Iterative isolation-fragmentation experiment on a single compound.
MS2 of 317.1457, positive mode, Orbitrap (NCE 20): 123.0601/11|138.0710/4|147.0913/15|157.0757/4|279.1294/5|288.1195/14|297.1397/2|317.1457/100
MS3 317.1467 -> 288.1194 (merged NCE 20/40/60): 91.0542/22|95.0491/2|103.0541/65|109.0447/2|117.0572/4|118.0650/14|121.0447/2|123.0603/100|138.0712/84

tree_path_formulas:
C18H19F2N2O+ -(CH3N)-> C17H16F2NO+
1. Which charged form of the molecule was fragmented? [M+H]+
2. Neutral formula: C18H18F2N2O
3. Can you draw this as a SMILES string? Fc1ccccc1C(C)C(=O)Nc1ccc2c(c1F)CCNC2
